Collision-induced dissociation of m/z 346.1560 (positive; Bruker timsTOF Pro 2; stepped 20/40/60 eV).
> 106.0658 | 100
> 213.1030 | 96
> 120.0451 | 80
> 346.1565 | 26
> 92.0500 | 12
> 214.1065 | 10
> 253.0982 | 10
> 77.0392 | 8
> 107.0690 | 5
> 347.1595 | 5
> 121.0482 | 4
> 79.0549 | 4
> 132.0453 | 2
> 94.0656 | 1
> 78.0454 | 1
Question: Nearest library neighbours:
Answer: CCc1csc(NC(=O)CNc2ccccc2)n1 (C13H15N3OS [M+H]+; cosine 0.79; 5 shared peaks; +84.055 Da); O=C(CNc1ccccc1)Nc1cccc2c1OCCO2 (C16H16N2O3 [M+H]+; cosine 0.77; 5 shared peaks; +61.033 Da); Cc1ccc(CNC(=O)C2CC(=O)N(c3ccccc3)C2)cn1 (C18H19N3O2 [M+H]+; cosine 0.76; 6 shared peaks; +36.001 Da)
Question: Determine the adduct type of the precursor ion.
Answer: [M+H]+
Question: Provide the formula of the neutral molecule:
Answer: C21H19N3O2
Question: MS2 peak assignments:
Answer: 253.0982 C15H13N2O2+; 213.1030 C13H13N2O+; 120.0451 C7H6NO+; 106.0658 C7H8N+; 92.0500 C6H6N+; 79.0549 C6H7+; 77.0392 C6H5+
Question: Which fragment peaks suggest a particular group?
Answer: 77.0392 = phenyl
Question: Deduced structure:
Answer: C(=O)(Nc1ccccc1)c1ccc(NC(=O)CNc2ccccc2)cc1
